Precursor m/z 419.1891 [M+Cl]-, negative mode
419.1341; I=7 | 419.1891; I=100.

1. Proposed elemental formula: C18H32N4O3S
2. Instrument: Orbitrap ID-X
3. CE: NCE 20
